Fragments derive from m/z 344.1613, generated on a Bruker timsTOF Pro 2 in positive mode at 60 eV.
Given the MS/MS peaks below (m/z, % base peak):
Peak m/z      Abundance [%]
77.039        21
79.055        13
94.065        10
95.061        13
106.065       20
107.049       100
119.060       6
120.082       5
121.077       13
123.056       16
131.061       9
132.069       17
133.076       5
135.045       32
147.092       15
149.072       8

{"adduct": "[M+H]+", "neutral_mass": "343.1532", "precursor_ion": "C18H22N3O4+", "diagnostic_ions": "77.039 = phenyl", "formula": "C18H21N3O4", "smiles": "c1(C(=O)O)ccc(CNC(=O)c2cn(C)nc2C2CCOCC2)cc1"}
